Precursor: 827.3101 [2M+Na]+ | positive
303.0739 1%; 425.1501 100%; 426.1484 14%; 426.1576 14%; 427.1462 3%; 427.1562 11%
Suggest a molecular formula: C21H26N2O4S
Candidate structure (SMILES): c1ccc(S(=O)(=O)NC2CCCC2)cc1C(=O)NCc1cccc(COC)c1
Which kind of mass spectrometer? Bruker timsTOF Pro 2
Which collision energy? stepped 20/40/60 eV
CCS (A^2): 272.3
